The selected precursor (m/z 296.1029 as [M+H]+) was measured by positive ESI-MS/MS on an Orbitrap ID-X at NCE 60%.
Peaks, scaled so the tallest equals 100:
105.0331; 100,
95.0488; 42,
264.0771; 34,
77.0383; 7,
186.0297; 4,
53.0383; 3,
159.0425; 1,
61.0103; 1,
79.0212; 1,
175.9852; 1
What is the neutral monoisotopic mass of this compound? 295.0957
What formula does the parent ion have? C16H14N3O3+
Peak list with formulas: 264.0771 C15H10N3O2+, 105.0331 C7H5O+, 77.0383 C6H5+
m/z 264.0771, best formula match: C15H10N3O2+
From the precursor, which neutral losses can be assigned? CH4O (methanol) to 264.0771
Characteristic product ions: 105.0331 = benzoyl, 77.0383 = phenyl
Formula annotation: C16H13N3O3
What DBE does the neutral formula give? 12
Chemical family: Benzene and substituted derivatives / Benzophenones
What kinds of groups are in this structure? ketone, methoxy, carbamate, benzene ring, imidazole
Annotated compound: mebendazole
What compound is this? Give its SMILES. COC(=O)Nc1nc2ccc(C(=O)c3ccccc3)cc2[nH]1
